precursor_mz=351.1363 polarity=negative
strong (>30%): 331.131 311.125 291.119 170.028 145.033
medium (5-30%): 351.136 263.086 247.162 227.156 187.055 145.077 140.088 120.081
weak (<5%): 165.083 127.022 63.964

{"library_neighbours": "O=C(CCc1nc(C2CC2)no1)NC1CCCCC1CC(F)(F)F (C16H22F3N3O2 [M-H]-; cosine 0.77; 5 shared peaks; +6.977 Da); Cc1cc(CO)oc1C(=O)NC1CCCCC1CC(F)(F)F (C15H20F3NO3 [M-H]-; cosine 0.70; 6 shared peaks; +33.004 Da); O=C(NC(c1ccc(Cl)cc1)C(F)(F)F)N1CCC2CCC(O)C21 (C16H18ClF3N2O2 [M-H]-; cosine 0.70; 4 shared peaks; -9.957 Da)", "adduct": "[M-H]-", "formula": "C15H23F3N2O2S", "rdbe": "4", "smiles": "N#CC1(CS(=O)(=O)NC2CCCCC2CC(F)(F)F)CCCC1", "instrument": "Bruker timsTOF Pro 2", "collision_energy": "40 eV", "ccs": "178.0"}
